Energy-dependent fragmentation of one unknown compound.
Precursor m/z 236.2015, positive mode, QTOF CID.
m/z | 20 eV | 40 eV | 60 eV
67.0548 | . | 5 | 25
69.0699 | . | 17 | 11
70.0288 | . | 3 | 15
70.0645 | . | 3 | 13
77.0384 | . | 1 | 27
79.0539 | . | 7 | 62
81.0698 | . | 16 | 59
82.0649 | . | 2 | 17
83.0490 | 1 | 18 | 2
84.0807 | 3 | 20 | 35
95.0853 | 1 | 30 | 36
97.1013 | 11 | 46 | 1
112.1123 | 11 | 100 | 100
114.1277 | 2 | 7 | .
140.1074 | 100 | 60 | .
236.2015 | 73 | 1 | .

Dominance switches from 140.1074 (C8H14NO+) to 112.1123 (C7H14N+) across the collision energy range.
Question: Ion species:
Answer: [M+H-H2O]+
Question: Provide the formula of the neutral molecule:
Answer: C15H27NO2
Question: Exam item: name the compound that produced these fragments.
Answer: 1-(2-ethyl-4-methylpyrrolidin-1-yl)-2-(1-hydroxycyclohexyl)ethan-1-one
Question: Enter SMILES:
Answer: CCC1CC(C)CN1C(=O)CC1(O)CCCCC1
